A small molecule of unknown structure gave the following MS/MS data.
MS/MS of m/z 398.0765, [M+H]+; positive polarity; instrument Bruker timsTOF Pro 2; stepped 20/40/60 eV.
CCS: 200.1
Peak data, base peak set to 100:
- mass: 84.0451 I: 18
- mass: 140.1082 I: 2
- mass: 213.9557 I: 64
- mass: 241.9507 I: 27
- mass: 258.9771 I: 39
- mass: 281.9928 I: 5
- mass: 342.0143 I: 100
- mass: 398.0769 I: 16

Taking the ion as [M+H]+, the neutral mass is 398.0765 - 1.0073 = 397.0692 Da.
Within 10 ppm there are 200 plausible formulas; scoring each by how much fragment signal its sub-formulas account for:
C14H15N5O7S 0.0 ppm, 100%
C12H17F2N5O4S2 +0.6 ppm, 100%
C11H17Cl2F4N5O2 -0.8 ppm, 100%
C17H20ClN3O2S2 +1.7 ppm, 100%
Candidates C17H20ClN3O2S2 and C14H15N5O7S explain the spectrum equally; C17H20ClN3O2S2 is correct (+1.7 ppm, RDBE 9).
So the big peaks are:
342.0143 C13H13ClN3O2S2+, loss of butene (C4H8)
258.9771 C9H8ClN2OS2+, loss of C8H13NO
241.9507 C9H5ClNOS2+, loss of C8H16N2O
213.9557 C8H5ClNS2+, loss of C9H16N2O2
84.0451 C4H6NO+, loss of C13H15ClN2OS2
Rough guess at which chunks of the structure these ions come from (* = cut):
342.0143 *N1CC(NC(=O)Cc2csc(-c3ccc(Cl)s3)n2)CC1=O
258.9771 *NC(=O)Cc1csc(-c2ccc(Cl)s2)n1
241.9507 *C(=O)Cc1csc(-c2ccc(Cl)s2)n1
213.9557 *Cc1csc(-c2ccc(Cl)s2)n1
Final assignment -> N-(1-tert-butyl-5-oxopyrrolidin-3-yl)-2-[2-(5-chlorothiophen-2-yl)-1,3-thiazol-4-yl]acetamide, C17H20ClN3O2S2, CC(C)(C)N1CC(NC(=O)Cc2csc(-c3ccc(Cl)s3)n2)CC1=O
